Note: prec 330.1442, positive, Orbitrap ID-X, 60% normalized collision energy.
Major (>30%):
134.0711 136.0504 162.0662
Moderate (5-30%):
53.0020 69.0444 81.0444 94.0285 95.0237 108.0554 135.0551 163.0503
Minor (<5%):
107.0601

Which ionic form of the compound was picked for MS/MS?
[M+H]+
Enter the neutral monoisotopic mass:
329.1376
The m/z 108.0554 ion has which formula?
C5H6N3+
For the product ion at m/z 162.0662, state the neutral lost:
C9H12O3
Determine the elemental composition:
C17H19N3O4
Does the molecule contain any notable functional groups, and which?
ketone, methoxy, aniline nitrogen, benzene ring, pyrimidine
Suggested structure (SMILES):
COc1cc(C2CC(=O)c3cnc(N)nc3C2)cc(OC)c1OC
